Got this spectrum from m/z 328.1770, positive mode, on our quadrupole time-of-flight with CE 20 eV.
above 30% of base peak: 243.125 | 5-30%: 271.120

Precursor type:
[M+H]+
Candidate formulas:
C17H21N5O2 (+0.6 ppm), C17H29NOS2 (+2.0 ppm), C11H23F2N5O4 (-6.4 ppm), C15H20F3N5 (+8.1 ppm); 28 CHNOPSFCl formulas within 10 ppm
Formula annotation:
C17H21N5O2
Major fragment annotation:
271.120 C14H15N4O2+, 243.125 C13H15N4O+
Tentative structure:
C=CCNC(=O)C1(NC(=O)c2cn3cccnc3n2)CCCCC1
Name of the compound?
N-{1-[(prop-2-en-1-yl)carbamoyl]cyclohexyl}imidazo[1,2-a]pyrimidine-2-carboxamide
